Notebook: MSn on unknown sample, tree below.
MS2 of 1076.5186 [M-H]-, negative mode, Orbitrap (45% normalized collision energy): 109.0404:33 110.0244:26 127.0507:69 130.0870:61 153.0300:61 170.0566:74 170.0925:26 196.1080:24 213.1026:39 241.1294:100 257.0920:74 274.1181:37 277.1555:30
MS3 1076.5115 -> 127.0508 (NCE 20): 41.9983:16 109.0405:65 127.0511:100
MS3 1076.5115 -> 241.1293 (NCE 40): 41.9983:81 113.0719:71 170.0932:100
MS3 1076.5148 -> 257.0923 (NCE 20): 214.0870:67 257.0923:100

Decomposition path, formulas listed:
C50H70N13O14- -(C36H57N11O11)-> C14H13N2O3-
{"formula": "C50H71N13O14", "name": "Nucleoprotein (396-404)", "smiles": "CCC(C)C(NC(=O)C(Cc1ccccc1)NC(=O)C(CCC(N)=O)NC(=O)CNC(=O)C(CC(N)=O)NC(=O)C(CCC(N)=O)NC(=O)C1CCCN1C(=O)C(CCC(N)=O)NC(=O)C(N)Cc1ccccc1)C(=O)O"}
